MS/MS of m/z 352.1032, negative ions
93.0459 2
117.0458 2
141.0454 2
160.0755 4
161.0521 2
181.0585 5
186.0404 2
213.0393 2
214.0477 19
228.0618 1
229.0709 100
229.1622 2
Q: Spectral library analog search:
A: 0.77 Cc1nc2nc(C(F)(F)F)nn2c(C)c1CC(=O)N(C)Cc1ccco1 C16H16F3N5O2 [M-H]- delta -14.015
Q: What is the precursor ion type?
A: [M-H]-
Q: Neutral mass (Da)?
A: 353.1100
Q: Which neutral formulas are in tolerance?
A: C15H14F3N5O2 (+1.5 ppm), C16H19NO8 (-1.7 ppm), C12H20F5NO3S (+5.9 ppm); 84 CHNOPSFCl formulas within 10 ppm
Q: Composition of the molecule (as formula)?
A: C15H14F3N5O2
Q: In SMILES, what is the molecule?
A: Cc1nc2nc(C(F)(F)F)nn2c(C)c1CC(=O)NCc1ccco1
Q: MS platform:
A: Bruker timsTOF Pro 2
Q: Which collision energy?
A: 40 eV
Q: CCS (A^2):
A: 175.6
